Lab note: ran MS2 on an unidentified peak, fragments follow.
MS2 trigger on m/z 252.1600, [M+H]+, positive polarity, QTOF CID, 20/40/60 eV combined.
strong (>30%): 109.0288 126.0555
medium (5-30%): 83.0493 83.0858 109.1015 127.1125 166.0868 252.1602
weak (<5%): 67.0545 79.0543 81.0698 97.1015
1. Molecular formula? C14H21NO3
2. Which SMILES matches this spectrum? CCC(NC(=O)c1ccc(C)o1)C1CCOCC1
